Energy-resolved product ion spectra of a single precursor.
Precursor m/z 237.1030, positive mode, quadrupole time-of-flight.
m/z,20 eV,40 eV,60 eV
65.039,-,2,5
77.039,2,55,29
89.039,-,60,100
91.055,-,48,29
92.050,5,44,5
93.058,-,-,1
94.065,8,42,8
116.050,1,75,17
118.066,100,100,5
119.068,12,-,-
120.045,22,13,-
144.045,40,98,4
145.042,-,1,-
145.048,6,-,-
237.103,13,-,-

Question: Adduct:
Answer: [M+H]+
Question: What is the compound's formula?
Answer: C15H12N2O
Question: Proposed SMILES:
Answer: O=C(Nc1ccccc1)c1cc2ccccc2[nH]1
Question: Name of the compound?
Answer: N-Phenyl-1H-indole-2-carboxamide
